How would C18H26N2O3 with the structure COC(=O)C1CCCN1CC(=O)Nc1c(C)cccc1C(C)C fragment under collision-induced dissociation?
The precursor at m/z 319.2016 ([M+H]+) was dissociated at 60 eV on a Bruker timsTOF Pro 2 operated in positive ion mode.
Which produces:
114.0922 / 1.00
84.0810 / 0.77
82.0656 / 0.73
147.1045 / 0.11
120.0814 / 0.10
142.0865 / 0.09
146.0972 / 0.07
132.0812 / 0.06
133.0527 / 0.05
70.0656 / 0.04
80.0501 / 0.04
67.0422 / 0.04
148.0767 / 0.04
91.0548 / 0.03
68.0497 / 0.02
130.0665 / 0.02
157.0901 / 0.02
CCS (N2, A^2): 178.1
